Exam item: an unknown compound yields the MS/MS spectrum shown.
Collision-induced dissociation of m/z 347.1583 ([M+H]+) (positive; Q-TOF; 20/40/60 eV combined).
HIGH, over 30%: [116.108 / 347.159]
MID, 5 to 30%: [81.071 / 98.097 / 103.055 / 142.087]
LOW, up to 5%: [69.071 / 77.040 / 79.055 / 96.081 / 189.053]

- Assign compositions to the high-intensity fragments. 189.053 C9H8F3O+; 142.087 C7H12NO2+; 116.108 C6H14NO+; 98.097 C6H12N+; 81.071 C6H9+
- Looking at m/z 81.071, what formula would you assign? C6H9+
- MolecularFormula: C16H21F3N2O3
- RDB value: 6
- Which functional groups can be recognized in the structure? alcohol; urea; benzene ring; pyrrolidine; trifluoromethyl
- Structure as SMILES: CC1CN(C(=O)NCCc2ccc(OC(F)(F)F)cc2)CC1CO
